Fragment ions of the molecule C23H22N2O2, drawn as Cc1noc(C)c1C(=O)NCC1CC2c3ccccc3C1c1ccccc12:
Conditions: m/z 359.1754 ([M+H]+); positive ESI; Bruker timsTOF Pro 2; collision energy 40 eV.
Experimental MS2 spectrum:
124.0399 999 C6H6NO2+
178.0784 799 C14H10+
82.0290 589 C4H4NO+
191.0859 156 C15H11+
91.0547 145 C7H7+
219.1173 136 C17H15+
181.0977 120 C9H13N2O2+
204.0938 92 C16H12+
141.0705 70 C11H9+
